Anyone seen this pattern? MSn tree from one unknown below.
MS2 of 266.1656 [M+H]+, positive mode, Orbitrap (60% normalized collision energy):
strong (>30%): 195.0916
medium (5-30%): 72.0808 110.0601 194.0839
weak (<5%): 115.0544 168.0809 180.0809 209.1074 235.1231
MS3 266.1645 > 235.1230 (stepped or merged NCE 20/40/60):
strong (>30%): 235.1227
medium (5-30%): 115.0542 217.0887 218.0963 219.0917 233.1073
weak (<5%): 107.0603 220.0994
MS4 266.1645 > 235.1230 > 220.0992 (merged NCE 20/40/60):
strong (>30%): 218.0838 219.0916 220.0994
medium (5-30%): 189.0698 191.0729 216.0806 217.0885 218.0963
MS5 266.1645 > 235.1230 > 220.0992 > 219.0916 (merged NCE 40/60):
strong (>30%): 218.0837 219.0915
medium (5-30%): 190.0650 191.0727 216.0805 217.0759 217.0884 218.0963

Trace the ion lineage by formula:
C17H20N3+ -(CH5N)-> C16H15N2+ -(CH3)-> C15H12N2+ -(H)-> C15H11N2+
FORMULA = C17H19N3
NAME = mirtazapine
SMILES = C1C2c3ccccc3Cc3cccnc3N2CCN1C
